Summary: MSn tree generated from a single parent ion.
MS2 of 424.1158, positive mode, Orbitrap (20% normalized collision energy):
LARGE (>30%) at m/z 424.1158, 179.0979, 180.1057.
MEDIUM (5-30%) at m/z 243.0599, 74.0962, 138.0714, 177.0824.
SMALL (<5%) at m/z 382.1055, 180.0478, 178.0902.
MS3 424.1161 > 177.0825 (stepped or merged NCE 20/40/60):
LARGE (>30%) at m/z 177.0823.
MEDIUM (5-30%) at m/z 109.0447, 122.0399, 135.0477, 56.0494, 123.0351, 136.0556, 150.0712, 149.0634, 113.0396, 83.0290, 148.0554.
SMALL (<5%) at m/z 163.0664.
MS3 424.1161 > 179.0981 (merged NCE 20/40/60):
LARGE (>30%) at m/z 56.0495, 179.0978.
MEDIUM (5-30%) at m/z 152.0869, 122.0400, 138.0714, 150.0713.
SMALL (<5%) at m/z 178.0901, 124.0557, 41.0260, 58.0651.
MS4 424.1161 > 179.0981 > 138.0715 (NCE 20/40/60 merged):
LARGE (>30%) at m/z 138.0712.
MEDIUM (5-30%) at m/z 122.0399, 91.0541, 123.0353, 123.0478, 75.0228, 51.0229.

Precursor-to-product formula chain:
C19H23FN3O3S2+ -(C9H13NO3S2)-> C10H10FN2+
C19H23FN3O3S2+ -(C9H11NO3S2)-> C10H12FN2+ -(C2H3N)-> C8H9FN+
ADDUCT	[M+H]+
FORMULA	C19H22FN3O3S2
SMILES	CC(=O)N1CCc2sc(S(=O)(=O)N3CCN(c4ccccc4F)CC3)cc2C1
NAME	1-(2-{[4-(2-FLUOROPHENYL)PIPERAZIN-1-YL]SULFONYL}-4H,5H,6H,7H-THIENO[3,2-C]PYRIDIN-5-YL)ETHAN-1-ONE
